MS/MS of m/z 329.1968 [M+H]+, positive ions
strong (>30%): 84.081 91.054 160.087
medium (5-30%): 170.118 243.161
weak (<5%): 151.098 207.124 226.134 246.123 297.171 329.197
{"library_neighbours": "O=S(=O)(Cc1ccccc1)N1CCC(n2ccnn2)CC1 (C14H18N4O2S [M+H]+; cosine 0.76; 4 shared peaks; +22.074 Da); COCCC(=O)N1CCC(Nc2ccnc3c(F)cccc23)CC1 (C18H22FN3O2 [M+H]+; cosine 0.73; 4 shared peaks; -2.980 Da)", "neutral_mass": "328.1899", "formula": "C18H24N4O2", "rdbe": "9", "smiles": "C(CC(=O)N1CCCCC1c1nncn1Cc1ccccc1)OC", "name": "1-[2-(4-BENZYL-4H-1,2,4-TRIAZOL-3-YL)PIPERIDIN-1-YL]-3-METHOXYPROPAN-1-ONE", "instrument": "Orbitrap ID-X", "collision_energy": "30% (normalized)"}
